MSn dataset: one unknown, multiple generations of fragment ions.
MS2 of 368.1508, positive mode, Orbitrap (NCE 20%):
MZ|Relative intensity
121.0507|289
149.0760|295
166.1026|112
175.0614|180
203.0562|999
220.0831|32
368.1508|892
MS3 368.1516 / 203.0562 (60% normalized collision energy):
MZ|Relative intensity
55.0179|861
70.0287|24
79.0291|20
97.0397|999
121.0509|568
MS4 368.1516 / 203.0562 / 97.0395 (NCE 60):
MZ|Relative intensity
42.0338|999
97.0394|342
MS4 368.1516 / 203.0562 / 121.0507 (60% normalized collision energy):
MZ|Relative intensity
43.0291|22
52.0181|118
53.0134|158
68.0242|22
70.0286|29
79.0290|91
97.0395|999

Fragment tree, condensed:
C19H19FN5O2+, minus C10H12FN gives C9H7N4O2+, minus C5H2N2O gives C4H5N2O+
C19H19FN5O2+, minus C10H12FN gives C9H7N4O2+, minus C4H2O2 gives C5H5N4+
Ionized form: [M+H]+
What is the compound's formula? C19H18FN5O2
What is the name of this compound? 1-[2-(3-fluorophenyl)pyrrolidin-1-yl]-3-[3-(pyrimidin-2-yl)-1,2,4-oxadiazol-5-yl]propan-1-one
What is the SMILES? O=C(CCc1nc(-c2ncccn2)no1)N1CCCC1c1cccc(F)c1
